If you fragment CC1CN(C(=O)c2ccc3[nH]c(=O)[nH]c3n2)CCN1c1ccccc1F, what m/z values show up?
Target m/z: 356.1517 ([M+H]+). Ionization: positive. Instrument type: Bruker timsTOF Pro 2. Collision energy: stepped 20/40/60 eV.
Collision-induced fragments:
strong (>30%): 134.0353 162.0303 356.1523 205.0727
medium (5-30%): 299.0944 245.1038 138.0721 107.0246
CCS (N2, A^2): 187.4
